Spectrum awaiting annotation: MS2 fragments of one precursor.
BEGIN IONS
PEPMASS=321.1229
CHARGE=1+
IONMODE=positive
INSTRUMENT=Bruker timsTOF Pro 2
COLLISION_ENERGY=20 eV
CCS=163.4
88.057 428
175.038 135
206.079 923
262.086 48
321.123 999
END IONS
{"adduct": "[M+H]+", "formula": "C14H16F4N2O2", "smiles": "CN(Cc1ccccc1OC(F)(F)F)C(=O)C1CC(F)CN1"}
